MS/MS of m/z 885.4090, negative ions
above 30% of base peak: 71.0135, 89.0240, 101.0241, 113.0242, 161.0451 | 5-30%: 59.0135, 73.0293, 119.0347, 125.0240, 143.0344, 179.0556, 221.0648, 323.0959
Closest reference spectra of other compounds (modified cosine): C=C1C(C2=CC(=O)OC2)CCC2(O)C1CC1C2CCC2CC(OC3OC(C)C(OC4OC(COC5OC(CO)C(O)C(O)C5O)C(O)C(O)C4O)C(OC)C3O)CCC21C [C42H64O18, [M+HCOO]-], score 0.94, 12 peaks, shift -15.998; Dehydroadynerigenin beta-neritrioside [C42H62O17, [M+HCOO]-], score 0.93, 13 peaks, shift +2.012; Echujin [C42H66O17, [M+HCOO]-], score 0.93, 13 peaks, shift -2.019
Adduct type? [M+HCOO]-
Predicted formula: C42H64O17
Assign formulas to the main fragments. 161.0451 C6H9O5-; 113.0242 C5H5O3-; 101.0241 C4H5O3-; 89.0240 C3H5O3-; 71.0135 C3H3O2-
What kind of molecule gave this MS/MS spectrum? Carbohydrates and carbohydrate conjugates
Anyone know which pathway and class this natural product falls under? Terpenoids; Steroids
Which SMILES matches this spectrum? COC1CC(OC2CCC3(C)C(CCC45CCC(C6=CC(=O)OC6)C(C)(CCC43)C5=O)C2)OC(C)C1OC1OC(COC2OC(CO)C(O)C(O)C2O)C(O)C(O)C1O
Biological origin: Nerium oleander
Instrument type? Orbitrap ID-X
Which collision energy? NCE 30
